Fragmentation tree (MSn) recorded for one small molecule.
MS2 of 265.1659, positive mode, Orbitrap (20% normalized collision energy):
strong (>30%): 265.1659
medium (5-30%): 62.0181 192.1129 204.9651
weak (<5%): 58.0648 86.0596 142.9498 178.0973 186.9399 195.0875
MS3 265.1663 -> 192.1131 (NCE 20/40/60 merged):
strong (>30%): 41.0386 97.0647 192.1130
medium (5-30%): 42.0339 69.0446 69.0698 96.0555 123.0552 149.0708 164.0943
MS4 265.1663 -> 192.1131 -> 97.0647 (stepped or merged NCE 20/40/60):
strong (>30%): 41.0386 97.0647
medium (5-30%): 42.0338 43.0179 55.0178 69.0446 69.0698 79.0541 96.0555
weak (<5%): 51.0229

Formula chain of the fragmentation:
C13H21N4O2+ -(C3H7NO)-> C10H14N3O+ -(C4H5N3)-> C6H9O+
adduct	[M+H]+
formula	C13H20N4O2
smiles	CN(C)C(=O)Cn1cc(NC(=O)C2CC2(C)C)cn1
